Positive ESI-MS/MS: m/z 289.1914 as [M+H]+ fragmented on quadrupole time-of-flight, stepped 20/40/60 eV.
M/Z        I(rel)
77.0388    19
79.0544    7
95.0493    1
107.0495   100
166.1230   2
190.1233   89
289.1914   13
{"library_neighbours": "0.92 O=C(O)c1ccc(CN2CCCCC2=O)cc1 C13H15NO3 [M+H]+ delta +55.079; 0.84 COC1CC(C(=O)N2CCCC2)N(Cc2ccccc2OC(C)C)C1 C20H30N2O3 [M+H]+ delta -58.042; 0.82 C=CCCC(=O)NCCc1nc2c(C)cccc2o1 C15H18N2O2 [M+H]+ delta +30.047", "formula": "C17H24N2O2", "precursor_ion": "C17H25N2O2+", "smiles": "C1CC1CNC(=O)C1(NCc2cccc(O)c2)CCCC1"}
